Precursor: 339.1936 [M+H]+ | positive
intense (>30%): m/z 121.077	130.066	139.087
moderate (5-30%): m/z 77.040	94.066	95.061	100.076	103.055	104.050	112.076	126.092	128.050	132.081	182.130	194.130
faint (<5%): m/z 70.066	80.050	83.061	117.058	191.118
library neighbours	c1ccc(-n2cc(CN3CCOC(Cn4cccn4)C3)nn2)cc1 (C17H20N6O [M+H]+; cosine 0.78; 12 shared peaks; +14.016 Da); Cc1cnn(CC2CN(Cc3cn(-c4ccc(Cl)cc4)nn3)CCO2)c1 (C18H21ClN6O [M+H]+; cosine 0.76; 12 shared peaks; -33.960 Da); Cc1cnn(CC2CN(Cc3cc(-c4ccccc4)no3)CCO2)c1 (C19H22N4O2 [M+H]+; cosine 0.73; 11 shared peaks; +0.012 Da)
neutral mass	338.1855
formula	C18H22N6O
diagnostic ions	100.076 = methylene-morpholinium, 77.040 = phenyl
smiles	Cc1cnn(CC2CN(Cc3cn(-c4ccccc4)nn3)CCO2)c1
name	2-[(4-methyl-1H-pyrazol-1-yl)methyl]-4-[(1-phenyl-1H-1,2,3-triazol-4-yl)methyl]morpholine
instrument	Bruker timsTOF Pro 2
collision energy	40 eV
ccs	182.5
